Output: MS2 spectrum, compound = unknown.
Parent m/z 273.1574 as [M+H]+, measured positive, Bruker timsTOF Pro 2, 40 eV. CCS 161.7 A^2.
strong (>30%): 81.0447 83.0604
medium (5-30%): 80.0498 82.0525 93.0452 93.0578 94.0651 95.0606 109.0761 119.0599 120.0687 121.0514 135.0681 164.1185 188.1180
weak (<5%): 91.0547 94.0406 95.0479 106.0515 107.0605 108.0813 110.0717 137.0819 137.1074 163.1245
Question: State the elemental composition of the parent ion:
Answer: C12H17N8+
Question: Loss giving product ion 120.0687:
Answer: C5H9N6
Question: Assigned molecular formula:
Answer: C12H16N8
Question: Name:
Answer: N-[3-(4-methyl-1H-pyrazol-1-yl)butan-2-yl]-[1,2,3,4]tetrazolo[1,5-b]pyridazin-6-amine
Question: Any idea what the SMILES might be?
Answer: Cc1cnn(C(C)C(C)Nc2ccc3nnnn3n2)c1
